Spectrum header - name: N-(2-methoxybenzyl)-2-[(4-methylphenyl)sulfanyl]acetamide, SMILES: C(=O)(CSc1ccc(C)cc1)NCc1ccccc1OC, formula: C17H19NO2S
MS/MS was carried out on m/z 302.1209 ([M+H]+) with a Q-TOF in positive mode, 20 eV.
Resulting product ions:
strong (>30%): 121.0652
medium (5-30%): 91.0545
weak (<5%): 93.0701 149.0422 166.0688 194.0642
